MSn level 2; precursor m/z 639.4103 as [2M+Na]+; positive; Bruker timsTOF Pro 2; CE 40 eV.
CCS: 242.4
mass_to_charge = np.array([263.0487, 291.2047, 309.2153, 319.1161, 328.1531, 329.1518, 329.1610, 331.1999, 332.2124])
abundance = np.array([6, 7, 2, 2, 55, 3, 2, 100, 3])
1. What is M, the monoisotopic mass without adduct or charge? 308.2100
2. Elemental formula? C17H28N2O3
3. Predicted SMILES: CC(C(=O)N1CCCC1C1CCCCC1O)C1CCC(=O)N1
4. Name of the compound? 5-{1-[2-(2-hydroxycyclohexyl)pyrrolidin-1-yl]-1-oxopropan-2-yl}pyrrolidin-2-one
